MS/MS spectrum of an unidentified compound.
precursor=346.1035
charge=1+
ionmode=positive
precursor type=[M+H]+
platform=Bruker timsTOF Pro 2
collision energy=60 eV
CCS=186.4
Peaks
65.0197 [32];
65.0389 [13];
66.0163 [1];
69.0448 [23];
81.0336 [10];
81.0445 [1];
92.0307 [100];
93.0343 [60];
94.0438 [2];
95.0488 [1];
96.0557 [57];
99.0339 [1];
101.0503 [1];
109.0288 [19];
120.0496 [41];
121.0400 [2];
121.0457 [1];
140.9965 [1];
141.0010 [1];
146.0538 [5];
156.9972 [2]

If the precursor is [M+H]+, then M = 346.1035 - 1.0073 = 345.0962 Da.
Accurate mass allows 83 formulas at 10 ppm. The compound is C14H17F2N3O3S (+1.0 ppm, 7 rings plus double bonds).
Peak-by-peak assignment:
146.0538 C5H6F2N3+, loss of C9H12O3S
96.0557 C4H6N3+, loss of C10H12F2O3S
69.0448 C3H5N2+, loss of C11H13F2NO3S
65.0389 C5H5+, loss of C9H13F2N3O3S
65.0197 C2H3F2+, loss of C12H15N3O3S
Identified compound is N-[1-(2,2-difluoroethyl)-1H-pyrazol-4-yl]-4-(propan-2-yloxy)benzene-1-sulfonamide; C14H17F2N3O3S; C(C(F)F)n1cc(NS(=O)(=O)c2ccc(OC(C)C)cc2)cn1
